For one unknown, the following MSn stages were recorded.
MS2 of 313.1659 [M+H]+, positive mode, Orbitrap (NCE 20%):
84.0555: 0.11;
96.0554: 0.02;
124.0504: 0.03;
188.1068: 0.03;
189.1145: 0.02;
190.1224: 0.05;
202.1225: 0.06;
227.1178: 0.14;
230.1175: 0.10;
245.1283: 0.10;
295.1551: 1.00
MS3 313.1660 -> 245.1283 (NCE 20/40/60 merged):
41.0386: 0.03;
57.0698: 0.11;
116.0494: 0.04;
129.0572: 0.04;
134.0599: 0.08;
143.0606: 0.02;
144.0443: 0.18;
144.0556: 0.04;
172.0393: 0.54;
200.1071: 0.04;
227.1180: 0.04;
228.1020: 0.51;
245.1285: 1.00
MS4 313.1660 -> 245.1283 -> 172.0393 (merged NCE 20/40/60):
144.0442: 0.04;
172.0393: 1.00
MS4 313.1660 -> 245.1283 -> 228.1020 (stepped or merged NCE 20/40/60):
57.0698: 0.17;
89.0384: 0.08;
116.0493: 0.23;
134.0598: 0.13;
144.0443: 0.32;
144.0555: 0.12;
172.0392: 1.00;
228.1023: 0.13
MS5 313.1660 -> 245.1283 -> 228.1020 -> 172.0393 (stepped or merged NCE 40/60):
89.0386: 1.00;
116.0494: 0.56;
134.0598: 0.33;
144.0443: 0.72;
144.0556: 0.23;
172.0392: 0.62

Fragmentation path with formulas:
C17H21N4O2+ -(C3H4N2)-> C14H17N2O2+ -(C4H11N)-> C10H6NO2+
C17H21N4O2+ -(C3H4N2)-> C14H17N2O2+ -(H3N)-> C14H14NO2+ -(C4H8)-> C10H6NO2+
Formula: C17H20N4O2
Smiles: CC(C)Cn1ccc2c(OCC(=O)Nc3ccn[nH]3)cccc21
